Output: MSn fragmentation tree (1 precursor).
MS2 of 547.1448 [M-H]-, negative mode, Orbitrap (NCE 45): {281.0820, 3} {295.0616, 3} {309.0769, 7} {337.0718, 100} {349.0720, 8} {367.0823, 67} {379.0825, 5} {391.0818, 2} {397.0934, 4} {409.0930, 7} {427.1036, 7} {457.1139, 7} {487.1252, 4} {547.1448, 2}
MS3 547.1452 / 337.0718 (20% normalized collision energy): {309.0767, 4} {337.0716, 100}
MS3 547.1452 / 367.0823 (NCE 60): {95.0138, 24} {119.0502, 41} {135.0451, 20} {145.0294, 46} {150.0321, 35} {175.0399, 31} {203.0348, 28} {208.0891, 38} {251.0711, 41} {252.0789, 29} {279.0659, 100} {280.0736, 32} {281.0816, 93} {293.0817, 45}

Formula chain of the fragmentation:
C26H27O13-, minus C7H14O7 gives C19H13O6-
C26H27O13-, minus C6H12O6 gives C20H15O7-
Formula: C26H28O13
Name: Chrysin 6-C-arabinoside 8-C-glucoside
Smiles: O=c1cc(-c2ccccc2)oc2c(C3OC(CO)C(O)C(O)C3O)c(O)c(C3OCC(O)C(O)C3O)c(O)c12
Main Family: Lamiaceae
